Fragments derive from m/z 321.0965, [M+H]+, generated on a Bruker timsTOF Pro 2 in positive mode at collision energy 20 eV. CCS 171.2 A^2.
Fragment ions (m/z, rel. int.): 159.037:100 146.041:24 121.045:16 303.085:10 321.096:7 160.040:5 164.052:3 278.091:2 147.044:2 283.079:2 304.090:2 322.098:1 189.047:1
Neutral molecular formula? C15H11F3N4O. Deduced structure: Cn1nc(-c2nc(C3Cc4ccc(F)cc43)no2)cc1C(F)F.
